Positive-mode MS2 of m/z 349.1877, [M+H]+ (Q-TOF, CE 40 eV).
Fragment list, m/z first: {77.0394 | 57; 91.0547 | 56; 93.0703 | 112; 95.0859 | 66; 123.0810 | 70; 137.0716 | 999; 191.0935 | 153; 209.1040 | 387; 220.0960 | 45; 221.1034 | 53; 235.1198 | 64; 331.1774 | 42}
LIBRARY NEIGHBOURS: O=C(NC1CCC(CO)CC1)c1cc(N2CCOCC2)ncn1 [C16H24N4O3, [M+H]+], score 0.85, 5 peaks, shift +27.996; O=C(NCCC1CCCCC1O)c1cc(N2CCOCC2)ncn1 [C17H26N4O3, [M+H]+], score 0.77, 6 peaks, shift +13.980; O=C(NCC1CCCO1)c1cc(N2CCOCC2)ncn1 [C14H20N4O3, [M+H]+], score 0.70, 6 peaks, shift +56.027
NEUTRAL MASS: 348.1798
FORMULA: C17H24N4O4
RDBE: 8
SMILES: O=C(NC1CC(O)C12CCOCC2)c1cc(N2CCOCC2)ncn1
